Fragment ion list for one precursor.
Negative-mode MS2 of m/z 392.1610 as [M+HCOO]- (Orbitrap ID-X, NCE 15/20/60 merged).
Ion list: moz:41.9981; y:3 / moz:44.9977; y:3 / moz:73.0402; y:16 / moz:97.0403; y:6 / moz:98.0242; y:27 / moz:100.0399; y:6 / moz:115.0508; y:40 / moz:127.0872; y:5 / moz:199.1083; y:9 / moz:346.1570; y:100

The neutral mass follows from [M+HCOO]- as 392.1610 - 44.9982 = 347.1628 Da.
Of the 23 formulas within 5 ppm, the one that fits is C18H22FN3O3 (-5.0 ppm, RDBE 9).
Fragment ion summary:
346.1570 C18H21FN3O3-, loss of formic acid from the adduct (CH2O2)
199.1083 C9H15N2O3-, loss of C10H8FNO2
127.0872 C6H11N2O-, loss of C13H12FNO4
115.0508 C4H7N2O2-, loss of C15H16FNO3
100.0399 C4H6NO2-, loss of C15H17FN2O3
98.0242 C4H4NO2-, loss of C15H19FN2O3
97.0403 C4H5N2O-, loss of C15H18FNO4
Q: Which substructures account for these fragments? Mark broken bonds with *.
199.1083 *C(NC(C)=O)C(=O)N1CCC(CO)C1
100.0399 *C(=O)C(*)NC(C)=O
98.0242 *C(=O)C(*)NC(C)=O
Verdict: CC(=O)NC(Cc1c[nH]c2cc(F)ccc12)C(=O)N1CCC(CO)C1 (formula C18H22FN3O3).
